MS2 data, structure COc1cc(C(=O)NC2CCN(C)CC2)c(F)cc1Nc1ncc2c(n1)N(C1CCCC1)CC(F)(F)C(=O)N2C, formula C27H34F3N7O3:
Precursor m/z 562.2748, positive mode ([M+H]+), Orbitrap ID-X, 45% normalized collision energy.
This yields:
m/z 55.054(0.032); 70.065(0.066); 96.080(0.024); 98.096(0.528); 380.096(0.056); 448.159(1.000).
